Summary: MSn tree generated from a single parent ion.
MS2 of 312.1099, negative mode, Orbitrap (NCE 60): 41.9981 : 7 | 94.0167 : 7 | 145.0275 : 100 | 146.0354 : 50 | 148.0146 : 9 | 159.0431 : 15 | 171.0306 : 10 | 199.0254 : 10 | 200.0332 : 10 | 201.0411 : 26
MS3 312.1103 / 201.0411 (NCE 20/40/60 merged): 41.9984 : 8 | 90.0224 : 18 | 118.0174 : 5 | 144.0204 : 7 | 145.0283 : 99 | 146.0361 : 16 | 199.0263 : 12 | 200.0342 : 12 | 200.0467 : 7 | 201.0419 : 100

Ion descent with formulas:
C15H14N5O3-, minus C6H9NO gives C9H5N4O2-
1. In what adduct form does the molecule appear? [M-H]-
2. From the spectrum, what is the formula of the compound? C15H15N5O3
3. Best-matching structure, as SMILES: O=C(c1cc2c(=O)nc[nH]c2cn1)N1CCN(C2CC2)C(=O)C1
